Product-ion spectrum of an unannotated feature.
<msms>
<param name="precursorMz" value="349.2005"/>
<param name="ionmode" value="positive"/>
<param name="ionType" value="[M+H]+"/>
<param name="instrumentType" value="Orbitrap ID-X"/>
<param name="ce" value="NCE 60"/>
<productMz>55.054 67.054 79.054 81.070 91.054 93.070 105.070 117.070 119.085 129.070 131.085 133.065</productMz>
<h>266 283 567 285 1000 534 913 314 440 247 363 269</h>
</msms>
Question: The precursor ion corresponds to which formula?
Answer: C20H29O5+
Question: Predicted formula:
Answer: C20H28O5
Question: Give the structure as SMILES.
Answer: CCC=CCC1C(=O)C=CC1(CCCCC1CCC(=O)O1)OC(C)=O
